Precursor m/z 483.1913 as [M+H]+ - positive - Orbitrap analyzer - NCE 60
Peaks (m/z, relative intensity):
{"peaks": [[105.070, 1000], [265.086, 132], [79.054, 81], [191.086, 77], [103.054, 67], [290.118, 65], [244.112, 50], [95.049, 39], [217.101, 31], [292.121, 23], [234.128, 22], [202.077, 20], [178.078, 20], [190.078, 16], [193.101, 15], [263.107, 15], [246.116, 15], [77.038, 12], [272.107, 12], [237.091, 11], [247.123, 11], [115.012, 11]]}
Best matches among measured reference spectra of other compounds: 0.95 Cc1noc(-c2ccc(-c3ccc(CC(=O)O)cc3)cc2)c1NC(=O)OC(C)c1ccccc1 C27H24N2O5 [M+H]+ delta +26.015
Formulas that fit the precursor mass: C29H26N2O5 (-0.3 ppm), C14H30N10O5S2 (-0.4 ppm), C22H26N8O3S (-1.7 ppm), C22H31F5N2S2 (-1.8 ppm), C15H32ClN10O2PS (-3.4 ppm); 152 CHNOPSFCl formulas within 5 ppm
Which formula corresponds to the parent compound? C29H26N2O5
Annotate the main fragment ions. 290.118 C19H16NO2+; 244.112 C18H14N+; 191.086 C15H11+; 105.070 C8H9+; 103.054 C8H7+; 79.054 C6H7+
Degree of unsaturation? 18
Proposed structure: Cc1noc(-c2ccc(-c3ccc(C4(C(=O)O)CC4)cc3)cc2)c1NC(=O)OC(C)c1ccccc1
